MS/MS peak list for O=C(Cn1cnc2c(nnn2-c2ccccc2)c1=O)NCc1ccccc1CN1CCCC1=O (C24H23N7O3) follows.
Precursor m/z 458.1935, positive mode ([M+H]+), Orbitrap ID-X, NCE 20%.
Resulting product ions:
mass 226.061 | I 100 / mass 188.107 | I 18 / mass 198.066 | I 14 / mass 216.077 | I 13 / mass 105.070 | I 12 / mass 205.134 | I 7 / mass 254.068 | I 3 / mass 458.193 | I 2
